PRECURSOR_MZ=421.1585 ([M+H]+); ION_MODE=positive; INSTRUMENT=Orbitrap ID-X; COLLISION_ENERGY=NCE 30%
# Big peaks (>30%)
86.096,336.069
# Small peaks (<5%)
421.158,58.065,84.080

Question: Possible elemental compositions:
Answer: C24H21F5O (-0.1 ppm), C10H26Cl2N10O4 (-0.8 ppm), C24H24N2O3S (+1.1 ppm), C23H26ClFO4 (+2.0 ppm); 93 CHNOPSFCl formulas within 5 ppm
Question: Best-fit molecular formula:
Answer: C24H24N2O3S
Question: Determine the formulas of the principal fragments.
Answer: 336.069 C19H14NO3S+; 86.096 C5H12N+; 58.065 C3H8N+
Question: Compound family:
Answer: Organoheterocyclic compounds > Benzopyrans > 1-benzopyrans
Question: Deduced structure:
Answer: CCc1cc2c(=O)c(-c3nc4ccccc4s3)coc2c(CN2CCCCC2)c1O
Question: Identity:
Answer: SZL P1-41
